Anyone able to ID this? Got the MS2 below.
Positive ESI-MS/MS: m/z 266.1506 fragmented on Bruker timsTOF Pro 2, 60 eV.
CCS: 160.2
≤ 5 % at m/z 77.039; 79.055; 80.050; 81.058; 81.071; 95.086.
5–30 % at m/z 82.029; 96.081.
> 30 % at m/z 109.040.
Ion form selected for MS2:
[M+H]+
What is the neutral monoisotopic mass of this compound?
265.1426
Identify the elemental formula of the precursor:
C13H20N3O3+
Interpreted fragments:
109.040 C5H5N2O+, 96.081 C6H10N+, 82.029 C4H4NO+
Formula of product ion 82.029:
C4H4NO+
Which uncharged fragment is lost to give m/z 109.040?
C8H15NO2
MolecularFormula:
C13H19N3O3
Double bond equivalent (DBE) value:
6
Detected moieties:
carboxylic acid, amide, piperidine, pyrazole
In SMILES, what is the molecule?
Cc1[nH]ncc1C(=O)N1CCCC(CCC(=O)O)C1
